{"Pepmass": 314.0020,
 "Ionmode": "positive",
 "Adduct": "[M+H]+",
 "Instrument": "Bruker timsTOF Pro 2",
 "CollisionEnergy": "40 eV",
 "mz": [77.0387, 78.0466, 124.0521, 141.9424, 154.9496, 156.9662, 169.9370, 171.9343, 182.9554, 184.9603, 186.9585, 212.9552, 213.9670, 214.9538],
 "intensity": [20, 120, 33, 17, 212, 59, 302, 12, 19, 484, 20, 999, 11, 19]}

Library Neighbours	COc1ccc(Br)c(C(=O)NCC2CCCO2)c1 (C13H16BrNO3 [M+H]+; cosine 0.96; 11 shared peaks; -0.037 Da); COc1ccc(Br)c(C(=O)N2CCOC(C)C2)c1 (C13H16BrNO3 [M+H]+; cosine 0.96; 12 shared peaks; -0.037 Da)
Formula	C12H12BrNO4
Fragments	212.9552 C8H6BrO2+, 184.9603 C7H6BrO+, 169.9370 C6H3BrO+
Smiles	C1(NC(=O)c2cc(OC)ccc2Br)(C(=O)O)CC1
